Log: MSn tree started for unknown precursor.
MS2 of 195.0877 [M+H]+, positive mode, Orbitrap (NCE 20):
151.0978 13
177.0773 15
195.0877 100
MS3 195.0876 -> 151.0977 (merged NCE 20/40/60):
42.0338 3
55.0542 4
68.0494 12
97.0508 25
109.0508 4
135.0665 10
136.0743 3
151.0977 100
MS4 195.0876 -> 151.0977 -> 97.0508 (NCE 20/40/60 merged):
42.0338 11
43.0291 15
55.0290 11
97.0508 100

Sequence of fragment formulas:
C8H11N4O2+ -(CO2)-> C7H11N4+ -(C4H6)-> C3H5N4+
formula: C8H10N4O2
smiles: CC1=C(C(=O)O)Cn2ncnc2N1C
